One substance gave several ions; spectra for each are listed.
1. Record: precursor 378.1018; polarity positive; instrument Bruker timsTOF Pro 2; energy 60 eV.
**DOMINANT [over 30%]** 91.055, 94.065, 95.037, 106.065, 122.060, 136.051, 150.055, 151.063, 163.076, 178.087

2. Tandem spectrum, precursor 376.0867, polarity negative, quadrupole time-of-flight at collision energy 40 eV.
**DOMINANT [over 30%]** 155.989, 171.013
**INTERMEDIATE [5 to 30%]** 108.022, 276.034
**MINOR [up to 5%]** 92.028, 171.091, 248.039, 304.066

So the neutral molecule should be 377.0945 from 378.1018 as [M+H]+, 377.0940 from 376.0867 as [M-H]-.
Which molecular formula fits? C18H19NO6S. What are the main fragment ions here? from the [M-H]- precursor, 171.013 C7H7O3S-, 155.989 C6H4O3S-, 108.022 C6H4O2-, 92.028 C6H4O-. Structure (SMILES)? CC(Oc1ccc(S(C)(=O)=O)cc1)C(=O)Nc1ccc2c(c1)OCCO2.
